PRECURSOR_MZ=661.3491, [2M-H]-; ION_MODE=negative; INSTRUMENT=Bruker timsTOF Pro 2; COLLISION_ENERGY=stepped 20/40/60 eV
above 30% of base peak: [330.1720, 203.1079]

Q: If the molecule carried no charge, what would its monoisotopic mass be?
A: 331.1784
Q: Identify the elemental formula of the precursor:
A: C38H49N2O8-
Q: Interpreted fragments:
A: 330.1720 C19H24NO4-; 203.1079 C13H15O2-
Q: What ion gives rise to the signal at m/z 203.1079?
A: C13H15O2-
Q: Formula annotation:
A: C19H25NO4
Q: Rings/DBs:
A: 8
Q: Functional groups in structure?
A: carboxylic acid, amide, benzene ring, morpholine
Q: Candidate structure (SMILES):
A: O=C(O)CC1CN(C(=O)C2CCC(c3ccccc3)CC2)CCO1
